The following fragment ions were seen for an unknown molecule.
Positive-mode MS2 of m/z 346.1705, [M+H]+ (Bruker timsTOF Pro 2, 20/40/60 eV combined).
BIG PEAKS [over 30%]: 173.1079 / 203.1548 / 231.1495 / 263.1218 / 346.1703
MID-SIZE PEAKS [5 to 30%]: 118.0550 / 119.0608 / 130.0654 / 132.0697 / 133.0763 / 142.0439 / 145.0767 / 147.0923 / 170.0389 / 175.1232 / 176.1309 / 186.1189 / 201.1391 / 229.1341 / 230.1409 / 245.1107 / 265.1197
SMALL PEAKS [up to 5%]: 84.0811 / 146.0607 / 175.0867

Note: [M+H]+ assumed; M = 346.1705 - 1.0073 = 345.1632 Da.
The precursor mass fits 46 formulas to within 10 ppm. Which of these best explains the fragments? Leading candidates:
C14H24FN5O2S -0.7 ppm, 90%
C15H28N3O2PS -2.2 ppm, 89%
C17H23N5OS +2.6 ppm, 94%
C15H25FN3O3P +4.3 ppm, 83%
C14H21F2N5O3 +5.7 ppm, 66%
C17H23N5OS was retained as the molecular formula: +2.6 ppm, RDBE 9, best fragment agreement.
Main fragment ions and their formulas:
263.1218 C14H19N2OS+, loss of C3H5N3
231.1495 C14H19N2O+, loss of C3H5N3S
203.1548 C13H19N2+, loss of C4H5N3OS
175.1232 C11H15N2+, loss of C6H9N3OS
173.1079 C11H13N2+, loss of C6H11N3OS
Observed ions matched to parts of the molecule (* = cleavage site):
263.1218 *SC(C)C(=O)Nc1ccccc1N1CCCCC1
231.1495 *C(C)C(=O)Nc1ccccc1N1CCCCC1
175.1232 *Nc1ccccc1N1CCCCC1
173.1079 *Nc1ccccc1N1CCCCC1
The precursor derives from 2-[(4-methyl-4H-1,2,4-triazol-3-yl)sulfanyl]-N-[2-(piperidin-1-yl)phenyl]propanamide (C17H23N5OS), SMILES CC(Sc1nncn1C)C(=O)Nc1ccccc1N1CCCCC1.
